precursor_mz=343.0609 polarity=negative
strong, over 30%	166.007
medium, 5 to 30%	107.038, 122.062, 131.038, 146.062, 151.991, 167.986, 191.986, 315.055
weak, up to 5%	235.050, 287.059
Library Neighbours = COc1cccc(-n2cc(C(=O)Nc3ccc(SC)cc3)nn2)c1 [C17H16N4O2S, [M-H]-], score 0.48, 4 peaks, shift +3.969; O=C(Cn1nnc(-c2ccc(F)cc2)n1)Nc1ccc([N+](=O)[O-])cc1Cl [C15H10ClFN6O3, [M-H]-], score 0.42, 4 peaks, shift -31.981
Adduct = [M-H]-
Candidate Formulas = C16H13ClN4O3 (+1.6 ppm), C11H18F2N2O4S2 (+1.7 ppm), C12H17ClF3N2O2P (+3.9 ppm), C8H18FN6O2PS2 (+8.0 ppm), C11H9N10O2P (+9.9 ppm); 117 CHNOPSFCl formulas within 10 ppm
Formula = C16H13ClN4O3
Fragments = 167.986 C7H3ClNO2-; 151.991 C7H3ClNO-
Rdbe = 12
Smiles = COc1cccc(-n2cc(C(=O)Nc3cccc(Cl)c3O)nn2)c1
Instrument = Bruker timsTOF Pro 2
Collision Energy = 20/40/60 eV combined
Ccs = 185.6
